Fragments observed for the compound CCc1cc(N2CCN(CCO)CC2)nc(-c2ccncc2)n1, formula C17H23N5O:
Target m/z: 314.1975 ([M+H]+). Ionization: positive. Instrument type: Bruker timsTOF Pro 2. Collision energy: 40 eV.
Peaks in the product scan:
s, above 30% of base peak: 213.114 [C12H13N4+] / 227.130 [C13H15N4+] / 314.198 [C17H24N5O+]
m, 5-30%: 80.049 [C5H6N+] / 100.077 [C5H10NO+] / 186.103 [C11H12N3+] / 200.107 / 201.112 / 212.108 / 225.115 [C13H13N4+] / 226.121 / 235.157 [C12H19N4O+] / 253.144 [C15H17N4+] / 254.142 [C14H16N5+] / 255.160 [C15H19N4+] / 282.171 [C16H20N5+]
CCS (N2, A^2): 187.6
